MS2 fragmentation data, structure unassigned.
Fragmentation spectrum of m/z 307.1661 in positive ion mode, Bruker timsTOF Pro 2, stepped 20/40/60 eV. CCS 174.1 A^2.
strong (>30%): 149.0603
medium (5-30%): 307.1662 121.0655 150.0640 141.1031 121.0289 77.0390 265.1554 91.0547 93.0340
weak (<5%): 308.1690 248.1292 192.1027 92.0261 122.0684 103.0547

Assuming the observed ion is [M+H]+, M is 307.1661 - 1.0073 = 306.1588 Da.
Of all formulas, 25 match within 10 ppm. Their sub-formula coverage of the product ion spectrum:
C9H22N8O2S +0.6 ppm, 33%
C16H22N2O4 +2.8 ppm, 97%
C16H23ClN4 -7.5 ppm, 79%
C7H21F3N8S +8.6 ppm, 60%
m/z 141.1031 fits C16H22N2O4 (as C7H13N2O+) and rules out C16H23ClN4.
Final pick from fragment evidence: C16H22N2O4, at +2.8 ppm, RDBE 7.
Observed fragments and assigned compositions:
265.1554 C14H21N2O3+, loss of ketene (C2H2O)
149.0603 C9H9O2+, loss of C7H14N2O2
141.1031 C7H13N2O+, loss of C9H10O3
121.0655 C8H9O+, loss of C8H14N2O3
121.0289 C7H5O2+, loss of C9H18N2O2
91.0547 C7H7+, loss of C9H16N2O4
77.0390 C6H5+, loss of C10H18N2O4; phenyl
Fragments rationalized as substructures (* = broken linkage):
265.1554 *NCC1CN(C(=O)c2cccc(OCC)c2)CCO1
149.0603 *C(=O)c1cccc(OCC)c1
121.0655 *c1cccc(OCC)c1
121.0289 *Oc1cccc(C(*)=O)c1
So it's O(CC)c1cccc(C(=O)N2CCOC(CNC(C)=O)C2)c1, which fits C16H22N2O4.
